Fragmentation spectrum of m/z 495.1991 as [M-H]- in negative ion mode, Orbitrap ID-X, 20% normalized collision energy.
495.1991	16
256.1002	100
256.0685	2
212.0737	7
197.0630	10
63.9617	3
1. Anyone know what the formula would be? C24H36N2O5S2
2. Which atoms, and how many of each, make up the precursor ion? C24H35N2O5S2-
3. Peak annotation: 256.1002 C12H18NO3S-
4. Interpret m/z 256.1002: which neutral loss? C12H17NO2S
5. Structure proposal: Cc1cc(C)c(C)c(S(=O)(=O)NCCN(CCO)S(=O)(=O)c2c(C)c(C)cc(C)c2C)c1C
